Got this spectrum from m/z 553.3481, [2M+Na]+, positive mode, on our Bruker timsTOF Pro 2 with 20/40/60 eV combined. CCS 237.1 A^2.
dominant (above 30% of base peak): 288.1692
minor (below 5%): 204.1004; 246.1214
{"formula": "C14H23N3O2", "precursor_ion": "C28H46N6NaO4+", "groups": "amide, pyrrolidine", "smiles": "CC(C)c1noc(CCC(=O)N2CCC(C)(C)C2)n1", "name": "1-(3,3-dimethylpyrrolidin-1-yl)-3-[3-(propan-2-yl)-1,2,4-oxadiazol-5-yl]propan-1-one"}
